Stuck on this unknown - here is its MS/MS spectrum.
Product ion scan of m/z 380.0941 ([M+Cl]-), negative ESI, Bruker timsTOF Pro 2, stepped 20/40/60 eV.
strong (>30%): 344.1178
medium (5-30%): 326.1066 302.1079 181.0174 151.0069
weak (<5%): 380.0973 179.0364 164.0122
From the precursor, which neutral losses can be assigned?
ClH (hydrogen chloride) to 344.1178
Molecular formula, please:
C18H20ClN3O2
Structure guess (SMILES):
N(C(=O)CNc1cc(Cl)ccc1NC(C)=O)C(C)c1ccccc1
